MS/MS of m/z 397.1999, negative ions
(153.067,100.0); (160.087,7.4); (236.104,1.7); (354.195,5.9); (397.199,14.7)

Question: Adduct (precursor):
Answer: [M-H]-
Question: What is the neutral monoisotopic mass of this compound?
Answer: 398.2066
Question: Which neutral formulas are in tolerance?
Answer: C12H28ClFN10O2 (+0.6 ppm), C15H29F3N6OS (-1.0 ppm), C20H26N6O3 (+1.4 ppm), C25H31FOS (-2.0 ppm); 79 CHNOPSFCl formulas within 10 ppm
Question: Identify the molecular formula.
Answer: C20H26N6O3
Question: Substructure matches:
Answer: amide, imide, urea, pyridine, pyrazole
Question: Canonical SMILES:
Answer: C(CNC(=O)c1cnc2c(cnn2C(C)C)c1)CN1C(=O)NC2(CCCC2)C1=O
Question: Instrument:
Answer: Bruker timsTOF Pro 2
Question: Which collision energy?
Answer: 40 eV
Question: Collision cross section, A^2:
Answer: 203.9
